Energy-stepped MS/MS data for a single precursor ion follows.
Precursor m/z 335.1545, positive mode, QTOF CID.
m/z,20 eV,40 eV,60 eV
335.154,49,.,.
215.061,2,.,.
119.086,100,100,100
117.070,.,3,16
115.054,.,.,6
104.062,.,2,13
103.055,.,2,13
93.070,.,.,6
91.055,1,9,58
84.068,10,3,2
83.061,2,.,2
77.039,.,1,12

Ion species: [M+H]+
Annotate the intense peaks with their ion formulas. 119.086 C9H11+; 117.070 C9H9+; 104.062 C8H8+; 103.055 C8H7+; 91.055 C7H7+; 77.039 C6H5+
Assigned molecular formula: C16H22N4O2S
SMILES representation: Cc1cccc(CN2CCN(S(=O)(=O)c3cc[nH]n3)CC2)c1C
